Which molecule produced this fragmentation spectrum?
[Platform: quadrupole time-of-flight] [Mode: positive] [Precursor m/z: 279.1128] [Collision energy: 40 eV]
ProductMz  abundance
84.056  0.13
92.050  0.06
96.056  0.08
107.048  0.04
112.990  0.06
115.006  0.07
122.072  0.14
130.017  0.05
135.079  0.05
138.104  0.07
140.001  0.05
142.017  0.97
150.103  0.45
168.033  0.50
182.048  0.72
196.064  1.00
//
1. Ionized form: [M+H]+
2. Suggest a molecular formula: C12H15ClN6
3. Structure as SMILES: c1(C)nc(C2CCCCN2c2ncc(Cl)cn2)n[nH]1
